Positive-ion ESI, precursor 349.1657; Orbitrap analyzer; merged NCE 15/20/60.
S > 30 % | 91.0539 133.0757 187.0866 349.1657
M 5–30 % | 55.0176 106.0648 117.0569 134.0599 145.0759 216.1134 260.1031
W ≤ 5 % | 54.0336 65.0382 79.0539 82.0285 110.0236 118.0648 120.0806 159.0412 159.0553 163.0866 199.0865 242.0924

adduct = [M+H]+
formula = C20H20N4O2
smiles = C1C(c2nc(Cc3ccccc3)no2)CN1C(=O)Nc1ccc(C)cc1
